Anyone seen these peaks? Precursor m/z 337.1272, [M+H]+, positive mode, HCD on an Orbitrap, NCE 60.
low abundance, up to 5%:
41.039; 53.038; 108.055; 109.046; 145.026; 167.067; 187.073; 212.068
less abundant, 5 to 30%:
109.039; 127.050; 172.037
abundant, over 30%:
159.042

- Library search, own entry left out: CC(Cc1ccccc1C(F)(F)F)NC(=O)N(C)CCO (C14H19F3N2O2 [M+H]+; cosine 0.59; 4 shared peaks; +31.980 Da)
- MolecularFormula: C16H15F3N4O
- Fragmentation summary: 187.073 C10H10F3+, 109.039 C5H5N2O+
- Give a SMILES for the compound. c1(C(F)(F)F)cccc(C(C)(C)c2noc(-c3cc(C)[nH]n3)n2)c1
- Proposed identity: 5-(5-methyl-1H-pyrazol-3-yl)-3-{2-[3-(trifluoromethyl)phenyl]propan-2-yl}-1,2,4-oxadiazole
